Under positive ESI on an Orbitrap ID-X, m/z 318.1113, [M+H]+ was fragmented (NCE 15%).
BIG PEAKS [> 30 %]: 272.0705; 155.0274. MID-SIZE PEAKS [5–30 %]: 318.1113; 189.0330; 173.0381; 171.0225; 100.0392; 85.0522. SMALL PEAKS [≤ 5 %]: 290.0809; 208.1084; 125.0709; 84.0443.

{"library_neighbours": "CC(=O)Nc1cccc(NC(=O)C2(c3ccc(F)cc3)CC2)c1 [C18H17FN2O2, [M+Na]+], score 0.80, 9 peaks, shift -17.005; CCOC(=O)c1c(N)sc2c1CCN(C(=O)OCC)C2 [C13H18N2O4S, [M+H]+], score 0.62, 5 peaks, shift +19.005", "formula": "C12H19N3O5S", "neutral_losses": "C2H6O (ethanol) to 272.0705", "smiles": "CCOC(=O)c1cn(CC)nc1S(=O)(=O)N1CCOCC1", "name": "ethyl 1-ethyl-3-(morpholin-4-ylsulfonyl)-1H-pyrazole-4-carboxylate"}
